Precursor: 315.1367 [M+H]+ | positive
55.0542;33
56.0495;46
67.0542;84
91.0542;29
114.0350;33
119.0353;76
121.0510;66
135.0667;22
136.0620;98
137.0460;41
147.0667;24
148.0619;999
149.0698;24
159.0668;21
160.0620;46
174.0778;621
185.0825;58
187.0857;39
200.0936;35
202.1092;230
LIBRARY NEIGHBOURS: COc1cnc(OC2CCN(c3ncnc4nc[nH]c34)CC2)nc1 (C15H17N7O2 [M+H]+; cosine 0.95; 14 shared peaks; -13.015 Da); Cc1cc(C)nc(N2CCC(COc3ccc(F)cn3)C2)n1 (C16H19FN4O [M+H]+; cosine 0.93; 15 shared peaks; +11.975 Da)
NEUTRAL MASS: 314.1291
CANDIDATE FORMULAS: C13H24ClFO5 (-0.7 ppm), C15H15FN6O (+0.9 ppm), C14H25ClF2OS (+3.7 ppm); 24 CHNOPSFCl formulas within 5 ppm
FORMULA: C15H15FN6O
SMILES: C1(COc2ccc(F)cn2)CCN(c2ncnc3nc[nH]c23)C1
NAME: 6-(3-{[(5-fluoropyridin-2-yl)oxy]methyl}pyrrolidin-1-yl)-9H-purine
INSTRUMENT: Orbitrap ID-X
COLLISION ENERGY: NCE 60%
